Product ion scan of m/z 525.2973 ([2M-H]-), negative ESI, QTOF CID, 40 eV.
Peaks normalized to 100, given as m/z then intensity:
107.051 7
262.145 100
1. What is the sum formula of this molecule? C15H21NO3
2. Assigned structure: O=C(CC1CCOCC1)NCCc1cccc(O)c1
3. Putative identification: N-[2-(3-hydroxyphenyl)ethyl]-2-(oxan-4-yl)acetamide
